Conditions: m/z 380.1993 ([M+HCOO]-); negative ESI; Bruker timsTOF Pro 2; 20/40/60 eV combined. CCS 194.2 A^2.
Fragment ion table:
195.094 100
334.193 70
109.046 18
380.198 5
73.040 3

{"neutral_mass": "335.2009", "fragments": "334.193 C18H25FN3O2-, 195.094 C10H12FN2O-, 109.046 C7H6F-, 73.040 C2H5N2O-", "neutral_losses": "CH2O2 (formic acid from the adduct) to 334.193", "formula": "C18H26FN3O2", "smiles": "CC1CCCCC1NC(=O)NCC(=O)NCCc1ccc(F)cc1"}
